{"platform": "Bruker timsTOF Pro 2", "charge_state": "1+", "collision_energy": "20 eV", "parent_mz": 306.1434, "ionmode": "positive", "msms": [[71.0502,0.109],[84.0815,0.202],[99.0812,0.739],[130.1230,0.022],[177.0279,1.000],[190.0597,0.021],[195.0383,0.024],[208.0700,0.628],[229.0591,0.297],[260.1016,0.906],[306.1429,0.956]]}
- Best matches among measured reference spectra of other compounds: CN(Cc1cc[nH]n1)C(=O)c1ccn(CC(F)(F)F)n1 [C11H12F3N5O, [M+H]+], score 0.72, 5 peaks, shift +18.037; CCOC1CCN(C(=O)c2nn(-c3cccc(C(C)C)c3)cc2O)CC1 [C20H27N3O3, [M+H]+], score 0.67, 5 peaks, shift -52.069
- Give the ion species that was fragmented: [M+H]+
- How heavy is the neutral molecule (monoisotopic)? 305.1351
- Which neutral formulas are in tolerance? C13H18F3N3O2 (+3.3 ppm), C10H22F3N3O2S (-7.7 ppm), C16H15N7 (-9.1 ppm); 25 CHNOPSFCl formulas within 10 ppm
- Which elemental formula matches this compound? C13H18F3N3O2
- For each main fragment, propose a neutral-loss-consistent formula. 260.1016 C11H13F3N3O+; 177.0279 C6H4F3N2O+; 99.0812 C6H11O+
- Identity: N-(3-ethoxycyclobutyl)-N,4-dimethyl-3-(trifluoromethyl)-1H-pyrazole-5-carboxamide
- Which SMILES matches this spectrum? CCOC1CC(N(C)C(=O)c2[nH]nc(C(F)(F)F)c2C)C1
